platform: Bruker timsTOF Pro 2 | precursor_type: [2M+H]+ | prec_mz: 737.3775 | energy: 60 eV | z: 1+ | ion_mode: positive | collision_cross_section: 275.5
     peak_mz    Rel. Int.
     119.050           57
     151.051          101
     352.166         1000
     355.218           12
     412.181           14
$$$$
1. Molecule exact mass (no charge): 368.1848
2. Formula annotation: C20H24N4O3
3. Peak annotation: 352.166 C20H22N3O3+, 151.051 C7H7N2O2+, 119.050 C8H7O+
4. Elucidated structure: c1cc(C(=O)NC2CCN(C(=O)c3cc(C(N)=O)cn3C)CC2)ccc1C
